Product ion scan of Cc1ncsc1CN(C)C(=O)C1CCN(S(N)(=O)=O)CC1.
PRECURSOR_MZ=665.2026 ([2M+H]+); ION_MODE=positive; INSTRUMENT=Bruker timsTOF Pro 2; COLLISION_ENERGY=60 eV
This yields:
85.012 89
112.022 999 C5H6NS+
112.077 77 C6H10NO+
129.045 33
141.103 105 C7H13N2O+
143.063 65 C6H11N2S+
222.090 39 C7H16N3O3S+
222.095 36 C12H16NOS+
254.133 874 C12H20N3OS+
316.078 42 C12H18N3O3S2+
